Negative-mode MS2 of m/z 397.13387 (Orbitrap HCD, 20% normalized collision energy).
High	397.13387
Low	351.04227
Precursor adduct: [M-H]-. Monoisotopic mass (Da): 398.1413. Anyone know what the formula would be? C20H22N4O3S.
